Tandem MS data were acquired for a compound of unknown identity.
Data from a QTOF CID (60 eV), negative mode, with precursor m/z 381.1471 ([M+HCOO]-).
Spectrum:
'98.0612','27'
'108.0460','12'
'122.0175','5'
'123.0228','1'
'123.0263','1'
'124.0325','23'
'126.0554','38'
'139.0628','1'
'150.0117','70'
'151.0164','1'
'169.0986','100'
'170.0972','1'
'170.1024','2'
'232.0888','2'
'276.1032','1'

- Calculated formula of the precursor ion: C18H22FN2O6-
- Exercise: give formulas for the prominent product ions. 169.0986 C8H13N2O2-, 150.0117 C8H3FO2-, 126.0554 C6H8NO2-
- The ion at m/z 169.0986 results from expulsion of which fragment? C10H9FO4
- Formula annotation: C17H21FN2O4
- Inferred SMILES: COc1ccc(CC(=O)N2CC3COCCC3(C(N)=O)C2)cc1F
- Name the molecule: (3aR,7aR)-2-[2-(3-fluoro-4-methoxyphenyl)acetyl]-octahydropyrano[3,4-c]pyrrole-7a-carboxamide
